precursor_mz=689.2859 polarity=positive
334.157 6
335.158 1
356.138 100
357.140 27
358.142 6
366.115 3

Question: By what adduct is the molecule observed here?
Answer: [2M+Na]+
Question: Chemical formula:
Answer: C20H19N3O2
Question: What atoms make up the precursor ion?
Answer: C40H38N6NaO4+
Question: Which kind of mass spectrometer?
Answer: Bruker timsTOF Pro 2
Question: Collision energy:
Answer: 40 eV
Question: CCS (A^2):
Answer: 264.7
